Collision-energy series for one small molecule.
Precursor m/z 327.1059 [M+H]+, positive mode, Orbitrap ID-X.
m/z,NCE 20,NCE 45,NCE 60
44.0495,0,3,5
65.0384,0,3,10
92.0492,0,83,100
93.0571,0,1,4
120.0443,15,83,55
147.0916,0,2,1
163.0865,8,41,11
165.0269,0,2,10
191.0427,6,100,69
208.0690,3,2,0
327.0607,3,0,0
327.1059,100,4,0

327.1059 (C14H14F3N4O2+) is most intense at low collision energy but is overtaken by 92.0492 (C6H6N+) at high collision energy.
fragments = 191.0427 C7H6F3N2O+, 163.0865 C9H11N2O+, 120.0443 C7H6NO+, 92.0492 C6H6N+
formula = C14H13F3N4O2
smiles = O=C(Cc1cccnc1)NCCn1nc(C(F)(F)F)ccc1=O
